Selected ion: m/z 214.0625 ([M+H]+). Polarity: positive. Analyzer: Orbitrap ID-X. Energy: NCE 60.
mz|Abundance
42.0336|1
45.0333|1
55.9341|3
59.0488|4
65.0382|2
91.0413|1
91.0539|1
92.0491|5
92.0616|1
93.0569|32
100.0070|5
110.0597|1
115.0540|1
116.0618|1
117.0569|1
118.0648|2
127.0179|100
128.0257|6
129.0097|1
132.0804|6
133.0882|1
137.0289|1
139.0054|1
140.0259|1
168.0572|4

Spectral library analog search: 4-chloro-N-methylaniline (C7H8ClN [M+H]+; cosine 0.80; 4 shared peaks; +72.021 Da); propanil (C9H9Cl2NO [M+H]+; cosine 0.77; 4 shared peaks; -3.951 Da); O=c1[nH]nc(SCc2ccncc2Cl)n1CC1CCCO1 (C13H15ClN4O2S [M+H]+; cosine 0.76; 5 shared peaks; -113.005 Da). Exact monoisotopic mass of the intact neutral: 213.0557. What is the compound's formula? C10H12ClNO2. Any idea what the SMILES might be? CC(C)(Nc1ccc(Cl)cc1)C(=O)O.
